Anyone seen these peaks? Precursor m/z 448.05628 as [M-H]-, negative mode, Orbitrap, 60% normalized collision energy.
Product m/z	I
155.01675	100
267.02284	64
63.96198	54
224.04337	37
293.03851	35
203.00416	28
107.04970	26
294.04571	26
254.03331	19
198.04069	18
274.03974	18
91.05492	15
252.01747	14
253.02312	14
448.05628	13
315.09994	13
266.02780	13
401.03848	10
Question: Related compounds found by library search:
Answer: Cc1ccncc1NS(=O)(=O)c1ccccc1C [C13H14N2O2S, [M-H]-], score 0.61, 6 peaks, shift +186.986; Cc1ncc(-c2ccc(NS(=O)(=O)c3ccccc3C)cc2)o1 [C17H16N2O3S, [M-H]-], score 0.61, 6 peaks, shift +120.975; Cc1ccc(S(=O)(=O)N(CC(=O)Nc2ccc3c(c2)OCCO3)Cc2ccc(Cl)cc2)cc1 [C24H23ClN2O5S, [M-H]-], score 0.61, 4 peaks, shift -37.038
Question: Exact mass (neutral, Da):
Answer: 449.0633
Question: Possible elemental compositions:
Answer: C18H13F6N3O2S (+0.6 ppm), C12H15F4N5O7S (+1.6 ppm), C24H17FNO3PS (-3.4 ppm), C19H15ClF2N5O2P (+3.5 ppm); 175 CHNOPSFCl formulas within 5 ppm
Question: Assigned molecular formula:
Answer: C18H13F6N3O2S
Question: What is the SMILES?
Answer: Cc1ccc(S(=O)(=O)Nc2ccc(-n3nc(C(F)(F)F)cc3C(F)(F)F)cc2)cc1
Question: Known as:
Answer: Pyr10
